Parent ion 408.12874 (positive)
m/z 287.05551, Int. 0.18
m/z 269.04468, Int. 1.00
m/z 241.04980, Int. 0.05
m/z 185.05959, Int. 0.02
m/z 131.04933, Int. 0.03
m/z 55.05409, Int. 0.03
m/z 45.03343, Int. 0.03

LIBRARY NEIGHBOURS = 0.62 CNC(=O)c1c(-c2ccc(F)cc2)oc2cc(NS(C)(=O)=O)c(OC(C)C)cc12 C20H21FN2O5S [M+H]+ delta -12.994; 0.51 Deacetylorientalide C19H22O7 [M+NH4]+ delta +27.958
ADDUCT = [M+NH4]+
FORMULA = C19H18O9
INSTRUMENT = Orbitrap ID-X
COLLISION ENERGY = NCE 60%
